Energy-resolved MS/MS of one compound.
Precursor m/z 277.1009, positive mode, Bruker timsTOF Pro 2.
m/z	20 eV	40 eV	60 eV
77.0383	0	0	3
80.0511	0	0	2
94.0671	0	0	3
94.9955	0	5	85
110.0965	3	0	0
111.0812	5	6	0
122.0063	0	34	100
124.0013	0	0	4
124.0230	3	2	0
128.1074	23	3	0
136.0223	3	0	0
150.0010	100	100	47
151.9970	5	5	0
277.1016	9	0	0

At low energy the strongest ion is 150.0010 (C7H4NOS+), but at high energy 122.0063 (C6H4NS+) outgrows it.
Question: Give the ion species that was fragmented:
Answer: [M+H]+
Question: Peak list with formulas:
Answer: 150.0010 C7H4NOS+, 128.1074 C7H14NO+, 122.0063 C6H4NS+
Question: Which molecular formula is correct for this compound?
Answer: C14H16N2O2S
Question: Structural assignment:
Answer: O=C(NC1CC12CCOCC2)c1cc2sccc2[nH]1
